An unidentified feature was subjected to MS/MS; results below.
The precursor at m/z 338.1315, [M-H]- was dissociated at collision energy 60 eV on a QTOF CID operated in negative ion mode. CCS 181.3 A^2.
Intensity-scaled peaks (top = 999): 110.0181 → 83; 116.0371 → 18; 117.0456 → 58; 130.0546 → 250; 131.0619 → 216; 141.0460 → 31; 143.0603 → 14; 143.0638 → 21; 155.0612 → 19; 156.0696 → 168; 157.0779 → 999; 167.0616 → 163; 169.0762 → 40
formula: C19H18FN3O2
groups: amide, methoxy, benzene ring, pyrrolidine, imidazole, aryl fluoride
smiles: c1(C(=O)N2CCCC2c2nc3ccccc3[nH]2)ccc(OC)c(F)c1
